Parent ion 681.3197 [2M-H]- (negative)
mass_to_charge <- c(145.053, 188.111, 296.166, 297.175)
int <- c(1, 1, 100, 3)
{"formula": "C20H23NO4", "smiles": "COc1ccccc1C(C)NC(=O)CC(C)(C(=O)O)c1ccccc1", "instrument": "Bruker timsTOF Pro 2", "collision_energy": "40 eV", "ccs": "256.4"}
